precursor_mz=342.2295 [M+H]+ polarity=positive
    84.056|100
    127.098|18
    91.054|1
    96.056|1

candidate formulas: C19H27N5O (+1.9 ppm), C19H35NS2 (+3.3 ppm), C14H27F4N5 (+5.8 ppm), C18H31NO5 (+5.9 ppm); 18 CHNOPSFCl formulas within 10 ppm
formula: C19H27N5O
precursor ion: C19H28N5O+
rdbe: 9
smiles: CN(Cc1ncnn1C)C(=O)NCC1CCC(c2ccccc2)CC1
name: 3-methyl-3-[(1-methyl-1H-1,2,4-triazol-5-yl)methyl]-1-[(4-phenylcyclohexyl)methyl]urea
instrument: Bruker timsTOF Pro 2
collision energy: 40 eV
ccs: 183.8
